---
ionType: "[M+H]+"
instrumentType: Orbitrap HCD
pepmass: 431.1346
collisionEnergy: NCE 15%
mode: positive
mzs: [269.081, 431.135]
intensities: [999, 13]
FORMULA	C22H22O9
FRAGMENTS	269.081 C16H13O4+
NP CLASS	Shikimates and Phenylpropanoids / Isoflavonoids / Isoflavones
SMILES	COc1ccc(-c2coc3cc(OC4OC(CO)C(O)C(O)C4O)ccc3c2=O)cc1
NAME	Ononin
MAIN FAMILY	Fabaceae
